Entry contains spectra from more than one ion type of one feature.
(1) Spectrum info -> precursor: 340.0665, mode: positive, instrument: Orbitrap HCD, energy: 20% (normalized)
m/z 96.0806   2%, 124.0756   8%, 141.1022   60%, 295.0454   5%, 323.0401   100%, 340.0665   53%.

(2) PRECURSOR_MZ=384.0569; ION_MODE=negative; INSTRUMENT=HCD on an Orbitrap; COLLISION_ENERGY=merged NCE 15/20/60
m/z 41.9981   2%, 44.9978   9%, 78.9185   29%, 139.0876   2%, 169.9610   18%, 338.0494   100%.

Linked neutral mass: 339.0592 from 340.0665 as [M+H]+, 339.0587 from 384.0569 as [M+HCOO]-
MolecularFormula: C14H18BrN3O2
Main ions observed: from the [M+H]+ precursor, 323.0401 C14H16BrN2O2+; 295.0454 C13H16BrN2O+; 141.1022 C7H13N2O+; 124.0756 C7H10NO+
Give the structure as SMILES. NC(=O)C1CCN(CC(=O)Nc2ccc(Br)cc2)CC1
